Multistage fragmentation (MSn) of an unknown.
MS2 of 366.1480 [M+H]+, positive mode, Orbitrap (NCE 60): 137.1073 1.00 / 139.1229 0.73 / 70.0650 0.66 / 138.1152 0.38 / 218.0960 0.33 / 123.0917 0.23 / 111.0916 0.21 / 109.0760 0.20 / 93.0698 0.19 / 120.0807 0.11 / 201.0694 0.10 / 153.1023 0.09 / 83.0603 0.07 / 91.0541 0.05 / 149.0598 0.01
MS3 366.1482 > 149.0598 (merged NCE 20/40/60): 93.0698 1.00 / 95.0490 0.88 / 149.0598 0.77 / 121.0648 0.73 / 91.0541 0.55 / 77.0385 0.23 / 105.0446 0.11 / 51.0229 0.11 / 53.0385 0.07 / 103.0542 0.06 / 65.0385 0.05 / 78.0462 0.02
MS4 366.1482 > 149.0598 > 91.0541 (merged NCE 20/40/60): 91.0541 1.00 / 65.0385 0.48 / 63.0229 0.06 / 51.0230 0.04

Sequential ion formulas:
C17H24N3O4S+ -(C8H15N3O2S)-> C9H9O2+ -(C2H2O2)-> C7H7+
Formula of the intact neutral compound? C17H23N3O4S. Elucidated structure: CCc1nn(C)c(CC)c1S(=O)(=O)NC(C(=O)O)c1cccc(C)c1.
